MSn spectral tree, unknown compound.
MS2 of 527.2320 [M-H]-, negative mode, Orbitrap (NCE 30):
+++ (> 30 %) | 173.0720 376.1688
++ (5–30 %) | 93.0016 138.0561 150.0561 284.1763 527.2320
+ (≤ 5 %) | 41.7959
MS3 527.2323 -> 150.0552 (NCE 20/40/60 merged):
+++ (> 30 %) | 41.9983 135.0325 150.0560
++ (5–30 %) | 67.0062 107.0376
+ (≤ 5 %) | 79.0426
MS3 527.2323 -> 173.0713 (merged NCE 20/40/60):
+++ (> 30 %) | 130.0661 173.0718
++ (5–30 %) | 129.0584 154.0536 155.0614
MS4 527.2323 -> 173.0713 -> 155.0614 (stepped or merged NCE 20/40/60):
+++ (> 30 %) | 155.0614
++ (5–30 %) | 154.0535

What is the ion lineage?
C27H35N4O5S- -(C19H27N3O3S)-> C8H8NO2-
1. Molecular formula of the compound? C27H36N4O5S
2. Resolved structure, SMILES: CCS(=O)(=O)N1CCC(C(C)n2c(C)c(C(=O)NCc3c(OC)cc(C)[nH]c3=O)c3ccccc32)CC1
